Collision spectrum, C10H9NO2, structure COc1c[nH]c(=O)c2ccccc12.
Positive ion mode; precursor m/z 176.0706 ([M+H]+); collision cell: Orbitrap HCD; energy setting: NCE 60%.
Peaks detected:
133.0523;100 C8H7NO+
86.0034;63
161.0474;37 C9H7NO2+
104.0494;34
105.0572;11
105.0335;5
78.0463;3
132.0445;3 C8H6NO+
